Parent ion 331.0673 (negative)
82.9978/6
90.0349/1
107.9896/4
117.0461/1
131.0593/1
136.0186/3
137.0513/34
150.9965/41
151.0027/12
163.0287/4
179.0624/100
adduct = [M-H]-
formula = C15H13FN4O2S
groups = amide, aniline nitrogen, benzene ring, thiophene, aryl fluoride
smiles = CC(=O)Nc1ccc(F)c(NCc2noc(-c3ccsc3)n2)c1
instrument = Bruker timsTOF Pro 2
collision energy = 20/40/60 eV combined
ccs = 172.1
